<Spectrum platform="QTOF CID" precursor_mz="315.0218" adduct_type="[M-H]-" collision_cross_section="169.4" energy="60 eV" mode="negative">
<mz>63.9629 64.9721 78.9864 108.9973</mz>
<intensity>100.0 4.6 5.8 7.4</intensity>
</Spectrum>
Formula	C12H13ClN2O4S
Rdbe	7
Smiles	C(C)(c1nc(-c2ccc(Cl)cc2)no1)S(=O)(=O)CCO
